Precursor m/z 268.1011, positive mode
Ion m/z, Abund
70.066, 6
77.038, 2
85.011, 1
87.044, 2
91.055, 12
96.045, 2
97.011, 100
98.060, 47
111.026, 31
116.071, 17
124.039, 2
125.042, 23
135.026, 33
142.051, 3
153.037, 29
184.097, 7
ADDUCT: [M+H]+
FORMULA: C13H17NO3S
PRECURSOR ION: C13H18NO3S+
FRAGMENTS: 135.026 C8H7S+; 98.060 C5H8NO+; 97.011 C5H5S+
DIAGNOSTIC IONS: 70.066 = pyrrolinium (proline/pyrrolidine immonium)
SMILES: O=C(O)C1CCN(C(=O)CCCc2cccs2)C1
INSTRUMENT: Bruker timsTOF Pro 2
COLLISION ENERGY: 40 eV
CCS: 157.5
